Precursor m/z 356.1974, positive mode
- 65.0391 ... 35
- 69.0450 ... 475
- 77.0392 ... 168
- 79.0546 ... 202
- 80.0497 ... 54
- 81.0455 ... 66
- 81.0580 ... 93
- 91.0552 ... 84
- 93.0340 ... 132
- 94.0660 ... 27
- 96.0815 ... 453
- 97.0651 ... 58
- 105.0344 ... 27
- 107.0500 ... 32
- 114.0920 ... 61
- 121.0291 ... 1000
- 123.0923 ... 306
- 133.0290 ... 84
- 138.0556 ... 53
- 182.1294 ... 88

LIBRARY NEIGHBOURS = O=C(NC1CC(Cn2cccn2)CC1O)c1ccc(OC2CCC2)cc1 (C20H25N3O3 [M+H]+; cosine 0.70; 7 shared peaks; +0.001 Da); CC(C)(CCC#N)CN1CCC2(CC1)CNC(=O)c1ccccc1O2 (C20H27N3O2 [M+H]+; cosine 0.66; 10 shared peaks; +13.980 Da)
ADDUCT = [M+H]+
NEUTRAL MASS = 355.1896
FORMULA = C20H25N3O3
FRAGMENTS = 121.0291 C7H5O2+, 96.0815 C6H10N+, 69.0450 C3H5N2+
DIAGNOSTIC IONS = 77.0392 = phenyl
SMILES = O=C(NC1CC(Cn2ccnc2)CC1O)c1ccccc1OCC1CC1
INSTRUMENT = Bruker timsTOF Pro 2
COLLISION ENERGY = 60 eV
CCS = 191.3
